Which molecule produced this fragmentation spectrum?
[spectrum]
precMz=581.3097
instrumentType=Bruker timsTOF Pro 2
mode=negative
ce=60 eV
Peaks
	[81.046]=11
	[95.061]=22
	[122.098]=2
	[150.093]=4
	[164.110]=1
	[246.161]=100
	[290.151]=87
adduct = [2M-H]-
neutral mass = 291.1583
formula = C15H21N3O3
rdbe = 7
groups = carboxylic acid, amide, piperidine, pyrazole
smiles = Cc1cc(C(=O)N2CCC(C(=O)O)C3CCCC32)n(C)n1
